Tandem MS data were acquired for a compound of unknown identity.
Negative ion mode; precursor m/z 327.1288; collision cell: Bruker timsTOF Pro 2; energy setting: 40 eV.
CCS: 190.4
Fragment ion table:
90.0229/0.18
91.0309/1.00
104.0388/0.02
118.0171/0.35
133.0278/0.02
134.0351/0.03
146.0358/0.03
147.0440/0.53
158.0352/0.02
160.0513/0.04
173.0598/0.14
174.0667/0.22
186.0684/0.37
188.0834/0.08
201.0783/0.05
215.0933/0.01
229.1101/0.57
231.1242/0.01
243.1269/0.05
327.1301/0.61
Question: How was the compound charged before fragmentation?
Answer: [M-H]-
Question: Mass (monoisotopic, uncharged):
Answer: 328.1358
Question: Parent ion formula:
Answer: C17H19N4OS-
Question: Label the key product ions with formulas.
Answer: 229.1101 C12H13N4O-; 147.0440 C7H5N3O-; 91.0309 C5H3N2-
Question: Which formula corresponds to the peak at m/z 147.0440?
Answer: C7H5N3O-
Question: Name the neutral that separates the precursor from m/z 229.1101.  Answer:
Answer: C5H6S
Question: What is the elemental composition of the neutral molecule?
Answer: C17H20N4OS
Question: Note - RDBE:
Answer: 10
Question: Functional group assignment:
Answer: amide; tertiary amine; nitrile; piperidine; thiophene
Question: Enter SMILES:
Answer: N#Cc1c[nH]c(C(=O)NCC2CCN(Cc3cccs3)CC2)c1
